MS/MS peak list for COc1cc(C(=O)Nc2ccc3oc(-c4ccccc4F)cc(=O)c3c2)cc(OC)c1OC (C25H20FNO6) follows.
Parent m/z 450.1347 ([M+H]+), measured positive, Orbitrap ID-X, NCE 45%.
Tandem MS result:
138.0670 ... 3 C8H10O2+ / 154.0618 ... 30 C8H10O3+ / 167.0698 ... 3 C9H11O3+ / 169.0854 ... 8 C9H13O3+ / 181.0490 ... 7 C9H9O4+ / 195.0647 ... 100 C10H11O4+ / 254.0607 ... 4 C15H9FNO2+ / 282.0559 ... 26 C16H9FNO3+
